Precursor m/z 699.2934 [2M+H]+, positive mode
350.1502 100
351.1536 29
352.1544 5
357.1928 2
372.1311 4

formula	C20H19N3O3
instrument	Bruker timsTOF Pro 2
collision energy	20 eV
ccs	251.4
